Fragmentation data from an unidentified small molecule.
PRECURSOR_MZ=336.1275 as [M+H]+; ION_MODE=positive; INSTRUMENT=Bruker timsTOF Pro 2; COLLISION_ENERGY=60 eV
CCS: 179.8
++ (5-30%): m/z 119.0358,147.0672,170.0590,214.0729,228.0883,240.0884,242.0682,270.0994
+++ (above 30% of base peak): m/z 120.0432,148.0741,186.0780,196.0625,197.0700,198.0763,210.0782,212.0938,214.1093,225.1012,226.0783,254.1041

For [M+H]+ the neutral molecule weighs 336.1275 - 1.0073 = 335.1202.
Elemental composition C15H15F2N5O2 (+2.5 ppm, RDBE 10), picked from 60 formulas within 10 ppm.
Top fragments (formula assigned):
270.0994 C13H12N5O2+, loss of C2H4F2
254.1041 C13H12N5O+, loss of C2H4F2O
240.0884 C12H10N5O+, loss of C3H6F2O
228.0883 C11H10N5O+, loss of C4H6F2O
120.0432 C7H6NO+, loss of C8H10F2N4O
Correct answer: CCn1cnc2c(Nc3ccc(OC(F)F)c(OC)c3)ncnc21 with formula C15H15F2N5O2
